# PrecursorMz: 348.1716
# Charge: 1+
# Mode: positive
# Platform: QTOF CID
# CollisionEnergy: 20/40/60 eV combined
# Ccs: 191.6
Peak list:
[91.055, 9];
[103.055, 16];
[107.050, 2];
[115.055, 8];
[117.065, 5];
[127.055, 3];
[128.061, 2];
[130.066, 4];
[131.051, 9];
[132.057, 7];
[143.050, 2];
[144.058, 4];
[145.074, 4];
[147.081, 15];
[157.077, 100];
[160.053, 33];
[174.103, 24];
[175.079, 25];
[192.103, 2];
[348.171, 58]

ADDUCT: [M+H]+
DIAGNOSTIC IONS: 91.055 = benzyl/tropylium
FORMULA: C21H21N3O2
RDBE: 13
SMILES: COc1ccccc1C1CC1C(=O)NCc1ncc(-c2ccccc2)[nH]1
NAME: 2-(2-methoxyphenyl)-N-[(5-phenyl-1H-imidazol-2-yl)methyl]cyclopropane-1-carboxamide
